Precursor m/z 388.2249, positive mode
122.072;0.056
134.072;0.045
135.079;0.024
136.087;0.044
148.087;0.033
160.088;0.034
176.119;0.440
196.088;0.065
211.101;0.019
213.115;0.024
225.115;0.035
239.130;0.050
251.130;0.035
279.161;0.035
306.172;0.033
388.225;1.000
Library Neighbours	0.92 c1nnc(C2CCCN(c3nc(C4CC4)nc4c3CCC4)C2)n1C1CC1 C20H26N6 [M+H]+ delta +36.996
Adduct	[M+H]+
Candidate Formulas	C11H30FN9O3S (0.0 ppm), C24H28F3N (+0.6 ppm), C22H25N7 (+1.2 ppm), C21H32F3NS (-8.1 ppm), C20H35Cl2N3 (-8.2 ppm); 56 CHNOPSFCl formulas within 10 ppm
Formula	C22H25N7
Fragments	251.130 C15H15N4+, 239.130 C14H15N4+, 225.115 C13H13N4+, 196.088 C12H10N3+, 176.119 C10H14N3+, 136.087 C7H10N3+, 134.072 C7H8N3+, 122.072 C6H8N3+
Smiles	C1CCC(c2nncn2C2CC2)CN1c1nc(-c2cccnc2)nc2c1CCC2
Name	3-{4-[3-(4-cyclopropyl-4H-1,2,4-triazol-3-yl)piperidin-1-yl]-5H,6H,7H-cyclopenta[d]pyrimidin-2-yl}pyridine
Instrument	Bruker timsTOF Pro 2
Collision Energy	20/40/60 eV combined
Ccs	194.6
